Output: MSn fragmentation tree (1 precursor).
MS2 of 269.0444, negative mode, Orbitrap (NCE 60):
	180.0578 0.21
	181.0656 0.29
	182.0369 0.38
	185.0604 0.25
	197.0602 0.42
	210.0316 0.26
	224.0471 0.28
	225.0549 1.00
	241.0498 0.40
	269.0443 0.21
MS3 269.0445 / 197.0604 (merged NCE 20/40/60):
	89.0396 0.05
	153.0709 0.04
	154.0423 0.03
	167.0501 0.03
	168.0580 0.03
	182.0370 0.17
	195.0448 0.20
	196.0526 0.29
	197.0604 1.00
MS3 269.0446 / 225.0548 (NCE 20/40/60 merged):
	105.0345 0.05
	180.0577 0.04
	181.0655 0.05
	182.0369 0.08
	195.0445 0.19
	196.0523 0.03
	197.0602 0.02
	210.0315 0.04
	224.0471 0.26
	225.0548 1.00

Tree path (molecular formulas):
C15H9O5-, minus C2O3 gives C13H9O2-
C15H9O5-, minus CO2 gives C14H9O3-
- Ionized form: [M-H]-
- What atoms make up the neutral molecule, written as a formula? C15H10O5
- Can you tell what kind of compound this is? Anthracenes / Anthraquinones
- Identify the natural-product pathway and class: Polyketides > Polycyclic aromatic polyketides > Anthraquinones and anthrones
- Canonical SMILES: c1c(C)cc(O)c2c1C(=O)c1cc(O)cc(O)c1C2=O
- Identify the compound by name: emodin
